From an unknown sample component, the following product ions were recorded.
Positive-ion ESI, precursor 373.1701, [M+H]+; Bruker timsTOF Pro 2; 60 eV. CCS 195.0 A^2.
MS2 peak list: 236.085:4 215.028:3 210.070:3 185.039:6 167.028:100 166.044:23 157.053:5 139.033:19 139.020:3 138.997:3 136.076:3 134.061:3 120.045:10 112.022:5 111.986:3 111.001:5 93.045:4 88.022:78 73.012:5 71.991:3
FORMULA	C19H24N4O2S
SMILES	CCOc1ccccc1N1CCN(C(=O)c2csc(NC3CC3)n2)CC1
